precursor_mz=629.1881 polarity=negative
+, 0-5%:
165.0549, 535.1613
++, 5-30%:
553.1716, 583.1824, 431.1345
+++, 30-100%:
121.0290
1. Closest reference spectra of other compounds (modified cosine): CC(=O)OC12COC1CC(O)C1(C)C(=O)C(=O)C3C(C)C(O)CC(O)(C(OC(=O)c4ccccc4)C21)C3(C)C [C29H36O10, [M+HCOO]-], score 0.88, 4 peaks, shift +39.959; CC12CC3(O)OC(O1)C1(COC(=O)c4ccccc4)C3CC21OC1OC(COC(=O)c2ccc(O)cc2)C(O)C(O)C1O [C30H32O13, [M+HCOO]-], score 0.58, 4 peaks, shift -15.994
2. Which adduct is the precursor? [M+HCOO]-
3. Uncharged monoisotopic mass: 584.1894
4. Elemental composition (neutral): C30H32O12
5. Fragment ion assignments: 583.1824 C30H31O12-; 553.1716 C29H29O11-; 121.0290 C7H5O2-
6. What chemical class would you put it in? Lipids and lipid-like molecules > Prenol lipids > Terpene glycosides
7. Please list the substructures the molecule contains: ester; alcohol; glycoside; benzene ring
8. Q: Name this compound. Benzoylpaeoniflorin
9. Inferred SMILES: CC12CC3(O)OC(O1)C1(COC(=O)c4ccccc4)C3CC21OC1OC(COC(=O)c2ccccc2)C(O)C(O)C1O
10. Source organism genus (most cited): Paeonia
11. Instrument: Orbitrap ID-X
12. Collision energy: 15% (normalized)
